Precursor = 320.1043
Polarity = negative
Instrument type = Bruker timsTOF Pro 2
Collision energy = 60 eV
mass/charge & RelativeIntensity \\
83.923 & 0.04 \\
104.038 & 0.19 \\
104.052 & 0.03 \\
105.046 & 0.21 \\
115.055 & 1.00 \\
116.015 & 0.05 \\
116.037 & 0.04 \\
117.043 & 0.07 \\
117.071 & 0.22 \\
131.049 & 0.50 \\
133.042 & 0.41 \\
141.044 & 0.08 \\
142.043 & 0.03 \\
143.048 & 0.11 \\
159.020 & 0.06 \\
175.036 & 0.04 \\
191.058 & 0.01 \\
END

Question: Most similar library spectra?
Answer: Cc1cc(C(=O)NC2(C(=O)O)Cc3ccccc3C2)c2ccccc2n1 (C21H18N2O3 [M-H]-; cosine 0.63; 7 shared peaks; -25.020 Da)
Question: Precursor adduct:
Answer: [M-H]-
Question: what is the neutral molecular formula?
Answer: C18H15N3O3
Question: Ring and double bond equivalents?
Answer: 13
Question: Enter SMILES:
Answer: O=C(Nc1ccc(-c2noc(=O)[nH]2)cc1)C1CC1c1ccccc1
